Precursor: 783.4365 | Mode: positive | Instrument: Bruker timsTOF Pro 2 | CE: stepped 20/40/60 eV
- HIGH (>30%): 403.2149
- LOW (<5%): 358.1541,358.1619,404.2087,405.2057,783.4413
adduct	[2M+Na]+
formula	C19H32N4O2S
rdbe	6
